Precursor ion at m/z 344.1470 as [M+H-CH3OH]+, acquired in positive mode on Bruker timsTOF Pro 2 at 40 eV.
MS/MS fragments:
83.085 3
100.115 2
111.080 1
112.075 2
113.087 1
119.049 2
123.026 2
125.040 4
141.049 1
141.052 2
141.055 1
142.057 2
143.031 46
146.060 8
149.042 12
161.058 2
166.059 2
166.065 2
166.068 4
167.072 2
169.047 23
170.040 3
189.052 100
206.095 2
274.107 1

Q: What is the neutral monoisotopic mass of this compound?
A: 375.1657
Q: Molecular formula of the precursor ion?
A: C17H21F3NO3+
Q: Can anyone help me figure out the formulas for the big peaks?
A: 189.052 C9H8F3O+, 146.060 C9H8NO+, 125.040 C7H6FO+
Q: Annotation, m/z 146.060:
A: C9H8NO+
Q: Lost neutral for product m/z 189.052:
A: C8H13NO2
Q: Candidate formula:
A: C18H24F3NO4
Q: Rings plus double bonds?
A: 6
Q: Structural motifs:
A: ester, amide, methoxy, benzene ring, trifluoromethyl
Q: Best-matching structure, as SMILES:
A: COC(=O)C(C)(C)C(C)(C)NC(=O)C(C)Oc1ccccc1C(F)(F)F
Q: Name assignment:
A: methyl 2,2,3-trimethyl-3-{2-[2-(trifluoromethyl)phenoxy]propanamido}butanoate
